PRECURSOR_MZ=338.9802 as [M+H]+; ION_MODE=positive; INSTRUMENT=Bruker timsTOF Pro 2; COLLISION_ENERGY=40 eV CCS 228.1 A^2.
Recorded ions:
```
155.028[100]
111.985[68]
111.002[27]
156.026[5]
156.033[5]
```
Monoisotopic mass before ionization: 337.9725
Precursor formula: C13H12BrN2O2S+
Annotate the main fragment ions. 155.028 C6H7N2OS+; 111.985 C4H2NOS+; 111.002 C4H3N2S+
Any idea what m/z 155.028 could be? C6H7N2OS+
Seeing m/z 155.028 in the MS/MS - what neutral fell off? C7H5BrO
What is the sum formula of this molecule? C13H11BrN2O2S
Unsaturation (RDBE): 9
Q: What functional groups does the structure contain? amide; benzene ring; thiazole; aryl bromide
Give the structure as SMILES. O=C(c1cscn1)N1CCOc2ccc(Br)cc2C1
